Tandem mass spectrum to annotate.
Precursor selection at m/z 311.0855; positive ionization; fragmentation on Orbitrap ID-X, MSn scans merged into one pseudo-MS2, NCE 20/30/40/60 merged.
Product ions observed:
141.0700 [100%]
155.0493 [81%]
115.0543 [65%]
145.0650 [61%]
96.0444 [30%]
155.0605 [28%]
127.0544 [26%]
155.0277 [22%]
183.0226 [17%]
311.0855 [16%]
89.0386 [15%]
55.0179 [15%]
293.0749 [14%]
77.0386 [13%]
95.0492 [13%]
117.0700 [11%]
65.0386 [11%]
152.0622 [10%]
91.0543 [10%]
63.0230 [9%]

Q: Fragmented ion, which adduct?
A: [M+H]+
Q: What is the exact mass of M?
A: 310.0776
Q: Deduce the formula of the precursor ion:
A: C17H15N2O2S+
Q: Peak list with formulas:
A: 293.0749 C17H13N2OS+, 155.0493 C11H7O+, 155.0277 C6H7N2OS+, 141.0700 C11H9+, 127.0544 C10H7+
Q: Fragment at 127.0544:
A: C10H7+
Q: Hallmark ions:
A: 77.0386 = phenyl
Q: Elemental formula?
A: C17H14N2O2S
Q: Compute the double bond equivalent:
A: 12
Q: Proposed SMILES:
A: n1c(SCC(=O)c2cccc3ccccc23)[nH]c(C)cc1=O
